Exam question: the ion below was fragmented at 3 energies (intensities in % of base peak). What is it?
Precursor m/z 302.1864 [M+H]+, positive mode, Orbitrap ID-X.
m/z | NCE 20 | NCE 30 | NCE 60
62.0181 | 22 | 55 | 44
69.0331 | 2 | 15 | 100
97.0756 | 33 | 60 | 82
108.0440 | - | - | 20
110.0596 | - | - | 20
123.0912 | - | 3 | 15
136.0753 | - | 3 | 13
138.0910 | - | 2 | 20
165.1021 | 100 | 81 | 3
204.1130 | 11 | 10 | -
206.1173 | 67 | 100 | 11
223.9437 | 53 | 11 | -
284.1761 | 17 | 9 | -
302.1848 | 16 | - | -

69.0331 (C4H5O+) becomes the base peak at high energy, while 165.1021 (C9H13N2O+) holds that role at low energy.
Fragments: 284.1761 C17H22N3O+, 206.1173 C12H16NO2+, 165.1021 C9H13N2O+, 138.0910 C8H12NO+, 136.0753 C8H10NO+, 123.0912 C7H11N2+, 110.0596 C6H8NO+, 108.0440 C6H6NO+
Formula: C17H23N3O2
Smiles: CCOc1ccc(NC(=O)CC(C)n2nc(C)cc2C)cc1
Name: 3-(3,5-dimethyl-1H-pyrazol-1-yl)-N-(4-ethoxyphenyl)butanamide
